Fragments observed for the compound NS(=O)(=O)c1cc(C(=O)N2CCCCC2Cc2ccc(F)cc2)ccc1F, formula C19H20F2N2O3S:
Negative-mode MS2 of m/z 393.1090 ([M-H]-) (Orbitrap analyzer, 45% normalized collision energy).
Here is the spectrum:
41.9981:10 61.9700:16 77.9650:91 79.9806:31 90.0344:37 110.0405:10 111.0243:16 153.9960:15 174.0024:62 263.0490:47 373.1024:100 393.1088:26
